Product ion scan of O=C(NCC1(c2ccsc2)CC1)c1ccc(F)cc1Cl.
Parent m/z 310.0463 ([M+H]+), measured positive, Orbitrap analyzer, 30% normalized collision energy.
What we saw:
174.0115|22%
156.9848|100%
137.0416|15%
97.0102|2%
